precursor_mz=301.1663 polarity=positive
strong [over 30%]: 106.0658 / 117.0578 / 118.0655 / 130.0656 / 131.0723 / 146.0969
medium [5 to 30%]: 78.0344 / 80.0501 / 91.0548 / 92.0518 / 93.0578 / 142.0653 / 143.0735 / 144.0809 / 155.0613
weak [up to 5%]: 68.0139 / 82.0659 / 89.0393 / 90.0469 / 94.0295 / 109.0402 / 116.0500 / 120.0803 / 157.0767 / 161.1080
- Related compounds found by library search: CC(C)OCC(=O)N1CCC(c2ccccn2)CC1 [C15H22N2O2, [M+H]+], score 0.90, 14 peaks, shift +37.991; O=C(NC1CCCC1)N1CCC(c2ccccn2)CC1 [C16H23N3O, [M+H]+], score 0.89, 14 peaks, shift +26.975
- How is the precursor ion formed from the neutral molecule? [M+H]+
- MolecularFormula: C16H20N4O2
- For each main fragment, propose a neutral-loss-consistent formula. 146.0969 C10H12N+; 144.0809 C10H10N+; 131.0723 C9H9N+; 130.0656 C9H8N+; 118.0655 C8H8N+; 117.0578 C8H7N+; 106.0658 C7H8N+; 91.0548 C7H7+
- Give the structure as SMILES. COCc1nc(O)cc(N2CCC(c3ccccn3)CC2)n1
- Instrument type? Bruker timsTOF Pro 2
- Energy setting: 60 eV
- Collision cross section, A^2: 176.6
